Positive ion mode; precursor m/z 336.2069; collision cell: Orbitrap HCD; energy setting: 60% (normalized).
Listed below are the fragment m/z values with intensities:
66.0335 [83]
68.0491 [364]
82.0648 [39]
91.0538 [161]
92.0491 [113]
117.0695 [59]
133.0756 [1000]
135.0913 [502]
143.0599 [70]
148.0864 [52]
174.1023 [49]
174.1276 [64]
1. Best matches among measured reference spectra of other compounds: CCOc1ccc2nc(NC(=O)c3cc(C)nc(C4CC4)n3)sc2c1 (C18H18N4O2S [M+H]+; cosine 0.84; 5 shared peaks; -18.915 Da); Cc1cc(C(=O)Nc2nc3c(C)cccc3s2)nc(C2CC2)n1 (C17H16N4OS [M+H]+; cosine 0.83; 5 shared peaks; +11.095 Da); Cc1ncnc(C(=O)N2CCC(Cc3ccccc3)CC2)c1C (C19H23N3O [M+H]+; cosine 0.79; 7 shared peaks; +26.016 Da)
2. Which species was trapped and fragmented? [M+H]+
3. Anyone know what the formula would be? C21H25N3O
4. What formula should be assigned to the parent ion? C21H26N3O+
5. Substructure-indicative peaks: 91.0538 = benzyl/tropylium
6. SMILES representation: Cc1cc(C(=O)N2CCC(Cc3ccccc3)CC2)nc(C2CC2)n1
